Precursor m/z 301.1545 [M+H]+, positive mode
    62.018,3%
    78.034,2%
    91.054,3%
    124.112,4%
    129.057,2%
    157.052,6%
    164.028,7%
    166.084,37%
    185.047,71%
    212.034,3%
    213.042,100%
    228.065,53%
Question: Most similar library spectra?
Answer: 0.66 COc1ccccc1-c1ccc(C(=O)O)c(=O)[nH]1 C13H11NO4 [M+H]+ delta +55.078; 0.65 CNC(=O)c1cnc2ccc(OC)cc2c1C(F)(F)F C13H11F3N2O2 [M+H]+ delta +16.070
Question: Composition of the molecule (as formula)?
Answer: C17H20N2O3
Question: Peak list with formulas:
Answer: 228.065 C13H10NO3+, 213.042 C12H7NO3+, 185.047 C11H7NO2+
Question: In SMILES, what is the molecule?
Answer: c1cnc(Oc2ccccc2OC)c(C(=O)N(CC)CC)c1
Question: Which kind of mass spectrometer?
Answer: Orbitrap ID-X
Question: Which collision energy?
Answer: NCE 60%
